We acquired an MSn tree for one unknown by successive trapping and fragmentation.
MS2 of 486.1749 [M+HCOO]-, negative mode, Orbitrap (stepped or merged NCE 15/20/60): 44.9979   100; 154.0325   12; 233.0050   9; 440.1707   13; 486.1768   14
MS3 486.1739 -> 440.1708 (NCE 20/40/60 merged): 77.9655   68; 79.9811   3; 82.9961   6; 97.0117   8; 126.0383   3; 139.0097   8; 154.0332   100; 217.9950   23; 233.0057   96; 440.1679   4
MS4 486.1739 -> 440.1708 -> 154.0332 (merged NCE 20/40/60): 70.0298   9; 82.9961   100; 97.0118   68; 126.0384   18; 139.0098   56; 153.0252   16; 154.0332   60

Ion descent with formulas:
C21H32N3O6S2- -(CH2O2)-> C20H30N3O4S2- -(C13H22N2O3S)-> C7H8NOS-
1. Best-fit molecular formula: C20H31N3O4S2
2. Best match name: 1-{[4-(DIMETHYLCARBAMOYL)THIOPHEN-2-YL]SULFONYL}-N-(4-METHYLCYCLOHEXYL)PIPERIDINE-4-CARBOXAMIDE
3. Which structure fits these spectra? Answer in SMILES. CC1CCC(NC(=O)C2CCN(S(=O)(=O)c3cc(C(=O)N(C)C)cs3)CC2)CC1
